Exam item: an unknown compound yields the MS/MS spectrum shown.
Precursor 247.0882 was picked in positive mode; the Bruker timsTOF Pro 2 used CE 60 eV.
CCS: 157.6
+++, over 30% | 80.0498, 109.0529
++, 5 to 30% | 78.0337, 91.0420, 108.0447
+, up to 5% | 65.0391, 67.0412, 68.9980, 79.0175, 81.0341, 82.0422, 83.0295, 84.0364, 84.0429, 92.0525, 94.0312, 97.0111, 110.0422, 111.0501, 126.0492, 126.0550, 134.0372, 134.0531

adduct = [M+H]+
fragments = 108.0447 C6H6NO+; 91.0420 C6H5N+; 80.0498 C5H6N+; 78.0337 C5H4N+
formula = C13H11FN2O2
groups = amide, benzene ring, pyridine, aryl fluoride
smiles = Cn1ccc(C(=O)Nc2ccc(F)cc2)cc1=O
name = N-(4-fluorophenyl)-1-methyl-2-oxo-1,2-dihydropyridine-4-carboxamide
